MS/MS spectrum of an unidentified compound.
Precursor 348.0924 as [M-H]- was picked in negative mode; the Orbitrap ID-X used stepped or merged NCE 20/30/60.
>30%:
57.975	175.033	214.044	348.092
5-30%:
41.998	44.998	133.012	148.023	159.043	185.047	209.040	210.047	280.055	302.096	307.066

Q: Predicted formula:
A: C18H15N5OS
Q: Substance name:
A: N-({2-METHYL-6-PHENYLIMIDAZO[2,1-B][1,3,4]THIADIAZOL-5-YL}METHYL)PYRIDINE-3-CARBOXAMIDE
Q: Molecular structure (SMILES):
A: Cc1nn2c(CNC(=O)c3cccnc3)c(-c3ccccc3)nc2s1
